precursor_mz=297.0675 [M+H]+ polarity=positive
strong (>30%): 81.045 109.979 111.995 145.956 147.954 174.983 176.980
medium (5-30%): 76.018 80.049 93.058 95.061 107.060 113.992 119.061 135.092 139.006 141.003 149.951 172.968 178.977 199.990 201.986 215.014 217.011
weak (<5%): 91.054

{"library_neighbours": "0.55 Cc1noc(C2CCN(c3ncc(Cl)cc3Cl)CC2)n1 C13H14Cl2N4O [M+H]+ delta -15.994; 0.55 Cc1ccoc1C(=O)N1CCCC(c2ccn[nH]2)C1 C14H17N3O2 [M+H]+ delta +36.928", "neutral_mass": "296.0596", "formula": "C13H14Cl2N4", "fragments": "174.983 C6H5Cl2N2+; 145.956 C5H2Cl2N+; 139.006 C6H4ClN2+; 111.995 C5H3ClN+; 109.979 C5HClN+; 81.045 C4H5N2+; 80.049 C5H6N+; 76.018 C5H2N+", "smiles": "Clc1cnc(N2CCCC(c3ccn[nH]3)C2)c(Cl)c1", "instrument": "Bruker timsTOF Pro 2", "collision_energy": "60 eV", "ccs": "158.9"}
